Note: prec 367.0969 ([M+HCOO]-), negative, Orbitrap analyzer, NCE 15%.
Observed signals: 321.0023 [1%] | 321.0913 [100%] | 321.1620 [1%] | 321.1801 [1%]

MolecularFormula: C15H18N2O4S
Top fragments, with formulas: 321.0913 C15H17N2O4S-
Best-matching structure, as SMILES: CCCC(=O)Nc1ccc(S(=O)(=O)NCc2ccco2)cc1
